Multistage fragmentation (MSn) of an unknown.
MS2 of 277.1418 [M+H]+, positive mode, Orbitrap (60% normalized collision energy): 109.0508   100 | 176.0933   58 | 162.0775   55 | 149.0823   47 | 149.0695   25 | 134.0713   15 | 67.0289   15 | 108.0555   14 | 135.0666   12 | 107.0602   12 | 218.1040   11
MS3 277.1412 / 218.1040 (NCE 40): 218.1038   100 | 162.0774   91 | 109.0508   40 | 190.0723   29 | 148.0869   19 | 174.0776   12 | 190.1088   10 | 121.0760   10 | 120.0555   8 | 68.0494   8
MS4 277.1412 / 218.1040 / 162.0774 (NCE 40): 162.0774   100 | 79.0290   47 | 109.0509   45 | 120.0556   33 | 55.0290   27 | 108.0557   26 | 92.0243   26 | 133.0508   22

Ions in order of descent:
C12H17N6O2+, minus C2H5NO gives C10H12N5O+, minus C3H4O gives C7H8N5+
formula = C12H16N6O2
smiles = CNC(=O)C1CN(c2cc(C)nc3ncnn23)CCO1
